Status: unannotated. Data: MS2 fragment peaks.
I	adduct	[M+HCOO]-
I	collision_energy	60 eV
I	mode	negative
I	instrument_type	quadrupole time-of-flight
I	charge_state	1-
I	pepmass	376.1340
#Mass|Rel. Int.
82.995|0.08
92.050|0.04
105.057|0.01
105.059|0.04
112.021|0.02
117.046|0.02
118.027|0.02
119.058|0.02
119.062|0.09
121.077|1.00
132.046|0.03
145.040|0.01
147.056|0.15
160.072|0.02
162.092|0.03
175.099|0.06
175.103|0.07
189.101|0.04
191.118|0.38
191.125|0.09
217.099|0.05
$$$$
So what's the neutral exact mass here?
331.1354
Deduce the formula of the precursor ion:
C18H22N3O4S-
Product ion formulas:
217.099 C12H13N2O2-, 191.118 C11H15N2O-, 147.056 C8H7N2O-, 121.077 C7H9N2-, 119.062 C7H7N2-, 105.059 C7H7N-, 92.050 C6H6N-, 82.995 C4H3S-
Assignment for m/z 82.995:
C4H3S-
Which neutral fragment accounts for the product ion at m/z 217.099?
C6H9NO2S
Based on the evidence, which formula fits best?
C17H21N3O2S
double_bond_equivalents:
9
Which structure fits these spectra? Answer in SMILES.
CCCC(=O)Nc1cccc(CNC(=O)NCc2cccs2)c1
Best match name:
N-{3-[({[(thiophen-2-yl)methyl]carbamoyl}amino)methyl]phenyl}butanamide
